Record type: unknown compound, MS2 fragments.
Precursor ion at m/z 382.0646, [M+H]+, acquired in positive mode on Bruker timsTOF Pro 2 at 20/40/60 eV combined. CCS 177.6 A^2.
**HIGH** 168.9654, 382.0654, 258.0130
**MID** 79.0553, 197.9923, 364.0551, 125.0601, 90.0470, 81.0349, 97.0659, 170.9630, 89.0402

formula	C17H20BrNO4
smiles	O=C(O)CCN(Cc1cccc(Br)c1)C(=O)C1CC2CCC1O2
name	rac-3-{N-[(3-bromophenyl)methyl]-1-[(1R,2S,4S)-7-oxabicyclo[2.2.1]heptan-2-yl]formamido}propanoic acid
